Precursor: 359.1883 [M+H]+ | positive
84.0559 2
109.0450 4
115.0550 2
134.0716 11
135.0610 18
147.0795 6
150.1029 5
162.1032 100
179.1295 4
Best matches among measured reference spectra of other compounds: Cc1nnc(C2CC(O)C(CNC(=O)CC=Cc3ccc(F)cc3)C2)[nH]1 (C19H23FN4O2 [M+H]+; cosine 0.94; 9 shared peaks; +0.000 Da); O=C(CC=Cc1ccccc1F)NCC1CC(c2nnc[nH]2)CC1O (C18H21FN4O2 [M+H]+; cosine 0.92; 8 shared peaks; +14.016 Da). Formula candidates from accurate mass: C19H23FN4O2 (+1.4 ppm), C19H32ClO2P (-5.1 ppm), C11H28ClFN8S (-5.6 ppm), C14H32ClN2O4P (+6.1 ppm); 62 CHNOPSFCl formulas within 10 ppm. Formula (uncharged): C19H23FN4O2. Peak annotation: 147.0795 C10H11O+; 135.0610 C9H8F+; 134.0716 C7H8N3+. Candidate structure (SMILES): Cc1nnc(C2CC(O)C(CNC(=O)CC=Cc3ccccc3F)C2)[nH]1. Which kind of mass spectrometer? Bruker timsTOF Pro 2. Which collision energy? 40 eV. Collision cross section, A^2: 187.7.
